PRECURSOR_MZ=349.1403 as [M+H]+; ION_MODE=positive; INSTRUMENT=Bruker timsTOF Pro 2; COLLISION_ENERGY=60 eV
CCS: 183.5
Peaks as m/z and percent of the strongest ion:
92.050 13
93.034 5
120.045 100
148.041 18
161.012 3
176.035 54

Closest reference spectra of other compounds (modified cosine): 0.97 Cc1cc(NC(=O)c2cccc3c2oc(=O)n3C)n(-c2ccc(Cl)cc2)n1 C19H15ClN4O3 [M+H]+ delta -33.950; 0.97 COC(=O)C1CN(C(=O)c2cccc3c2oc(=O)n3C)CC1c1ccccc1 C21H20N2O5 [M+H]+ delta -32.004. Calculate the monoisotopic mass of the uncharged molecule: 348.1321. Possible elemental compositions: C17H20N2O6 (+2.5 ppm), C11H22F2N2O8 (-4.0 ppm), C12H21ClN6O4 (+5.0 ppm), C10H23ClF2N6OS (+5.6 ppm), C12H26F2N2O3S2 (-6.5 ppm); 83 CHNOPSFCl formulas within 10 ppm. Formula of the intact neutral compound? C17H20N2O6. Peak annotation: 176.035 C9H6NO3+, 148.041 C8H6NO2+, 120.045 C7H6NO+. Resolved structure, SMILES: c12oc(=O)n(C)c1cccc2C(=O)N1CCC(C(O)C(=O)OC)CC1.
